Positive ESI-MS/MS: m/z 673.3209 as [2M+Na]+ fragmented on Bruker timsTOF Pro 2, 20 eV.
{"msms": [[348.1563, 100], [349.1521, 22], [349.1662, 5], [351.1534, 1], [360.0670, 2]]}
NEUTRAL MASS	325.1651
FORMULA	C16H19N7O
